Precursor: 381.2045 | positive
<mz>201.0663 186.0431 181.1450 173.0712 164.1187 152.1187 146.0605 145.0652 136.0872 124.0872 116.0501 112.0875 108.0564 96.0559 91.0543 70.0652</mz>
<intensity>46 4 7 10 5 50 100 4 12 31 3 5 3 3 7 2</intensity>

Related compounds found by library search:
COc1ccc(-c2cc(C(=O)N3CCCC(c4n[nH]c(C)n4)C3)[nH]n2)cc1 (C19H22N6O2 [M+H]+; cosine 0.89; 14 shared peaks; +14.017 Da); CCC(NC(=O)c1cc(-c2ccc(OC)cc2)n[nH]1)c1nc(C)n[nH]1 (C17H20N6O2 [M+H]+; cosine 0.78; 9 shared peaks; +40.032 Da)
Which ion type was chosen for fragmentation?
[M+H]+
What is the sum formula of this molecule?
C20H24N6O2
Main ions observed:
201.0663 C11H9N2O2+, 152.1187 C8H14N3+, 124.0872 C6H10N3+
Sum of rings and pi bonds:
12
Putative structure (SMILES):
CCn1cnnc1C1CCCN(C(=O)c2cc(-c3ccc(OC)cc3)n[nH]2)C1
Instrument:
Bruker timsTOF Pro 2
CE:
60 eV
Collision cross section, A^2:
199.4
